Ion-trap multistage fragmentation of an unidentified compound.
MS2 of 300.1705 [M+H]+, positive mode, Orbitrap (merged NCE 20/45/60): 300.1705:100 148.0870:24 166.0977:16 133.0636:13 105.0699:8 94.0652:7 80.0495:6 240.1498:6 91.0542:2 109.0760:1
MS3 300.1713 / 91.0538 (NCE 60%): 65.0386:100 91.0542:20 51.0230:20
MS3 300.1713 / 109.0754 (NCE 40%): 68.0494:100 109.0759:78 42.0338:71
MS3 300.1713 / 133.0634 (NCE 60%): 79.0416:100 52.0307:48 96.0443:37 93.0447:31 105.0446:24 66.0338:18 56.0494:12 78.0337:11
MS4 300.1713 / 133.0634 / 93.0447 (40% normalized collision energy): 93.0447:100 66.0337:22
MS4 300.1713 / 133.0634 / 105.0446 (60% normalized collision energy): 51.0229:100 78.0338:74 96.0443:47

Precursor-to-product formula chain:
C17H22N3O2+, minus C10H15N3O2 gives C7H7+
C17H22N3O2+, minus C10H15O2 gives C7H7N3+, minus C2H2N gives C5H5N2+
C17H22N3O2+, minus C10H15O2 gives C7H7N3+, minus CH2N gives C6H5N2+
{"formula": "C17H21N3O2", "smiles": "COC(=O)C1CCc2nnc(Cc3ccccc3C)n2CC1"}
